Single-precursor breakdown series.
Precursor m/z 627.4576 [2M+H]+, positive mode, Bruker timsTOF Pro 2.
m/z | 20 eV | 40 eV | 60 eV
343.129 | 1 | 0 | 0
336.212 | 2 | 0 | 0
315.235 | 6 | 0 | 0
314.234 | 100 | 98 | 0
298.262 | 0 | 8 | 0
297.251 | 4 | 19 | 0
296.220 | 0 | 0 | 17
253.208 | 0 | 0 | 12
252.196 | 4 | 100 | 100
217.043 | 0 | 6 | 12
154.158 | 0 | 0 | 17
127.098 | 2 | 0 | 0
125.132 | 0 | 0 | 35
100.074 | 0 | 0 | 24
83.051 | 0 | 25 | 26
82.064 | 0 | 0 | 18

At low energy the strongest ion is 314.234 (C17H32NO4+), but at high energy 252.196 (C15H26NO2+) outgrows it.
{"fragments": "314.234 C17H32NO4+; 296.220 C17H30NO3+; 252.196 C15H26NO2+; 154.158 C10H20N+; 125.132 C9H17+; 100.074 C5H10NO+; 82.064 C5H8N+", "formula": "C17H31NO4", "smiles": "CC1CC(C(=O)NCC2(OCCO)CCOC2)CC(C)(C)C1"}
